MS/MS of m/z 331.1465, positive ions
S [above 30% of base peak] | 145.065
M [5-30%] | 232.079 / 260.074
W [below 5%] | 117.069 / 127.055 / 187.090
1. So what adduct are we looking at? [M+H]+
2. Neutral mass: 330.1402
3. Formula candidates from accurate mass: C15H20F2N2O4 (+0.3 ppm), C18H22N2O2S (-3.0 ppm), C9H21F2N6O3P (+3.5 ppm), C15H23ClF4O (+5.7 ppm), C16H19ClN6 (+9.8 ppm); 60 CHNOPSFCl formulas within 10 ppm
4. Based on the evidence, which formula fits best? C18H22N2O2S
5. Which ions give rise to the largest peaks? 260.074 C14H14NO2S+, 232.079 C13H14NOS+, 145.065 C10H9O+
6. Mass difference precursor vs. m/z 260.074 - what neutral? C4H9N
7. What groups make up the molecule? amide; thioether; benzene ring
8. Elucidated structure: O=C(NCC1CC1)C1CSCN1C(=O)C1CC1c1ccccc1
9. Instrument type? Bruker timsTOF Pro 2
10. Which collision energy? 20 eV
11. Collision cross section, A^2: 185.5
